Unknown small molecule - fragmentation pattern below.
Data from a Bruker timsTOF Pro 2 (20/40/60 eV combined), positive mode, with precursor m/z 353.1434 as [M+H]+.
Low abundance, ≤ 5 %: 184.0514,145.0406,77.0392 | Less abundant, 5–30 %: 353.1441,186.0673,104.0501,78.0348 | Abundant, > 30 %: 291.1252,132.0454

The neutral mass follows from [M+H]+ as 353.1434 - 1.0073 = 352.1361 Da.
Got 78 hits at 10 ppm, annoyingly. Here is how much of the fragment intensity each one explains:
C13H19F3N4O4 +0.8 ppm, 100%
C19H20N4OS +1.0 ppm, 100%
C11H16N10O4 +1.5 ppm, 100%
C16H18F2N4O3 +4.1 ppm, 100%
C9H21FN10S2 -4.2 ppm, 100%
In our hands C19H20N4OS and C11H16N10O4 covered the product ions equally; we went with C19H20N4OS (+1.0 ppm, RDBE 12).
Observed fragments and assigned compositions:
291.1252 C17H15N4O+, loss of C2H6S
186.0673 C10H8N3O+, loss of C9H13NS
132.0454 C8H6NO+, loss of C11H15N3S
104.0501 C7H6N+, loss of C12H15N3OS
78.0348 C5H4N+, loss of C14H17N3OS
Fragmentation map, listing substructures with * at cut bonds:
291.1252 *Cc1cccc(NC(=O)c2cnn(-c3ccccn3)c2C)c1
186.0673 *C(=O)c1cnn(-c2ccccn2)c1C
132.0454 *Cc1cccc(NC(*)=O)c1
104.0501 *Cc1cccc(N*)c1
The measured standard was N-{3-[(ethylsulfanyl)methyl]phenyl}-5-methyl-1-(pyridin-2-yl)-1H-pyrazole-4-carboxamide (C19H20N4OS), SMILES CCSCc1cccc(NC(=O)c2cnn(-c3ccccn3)c2C)c1.
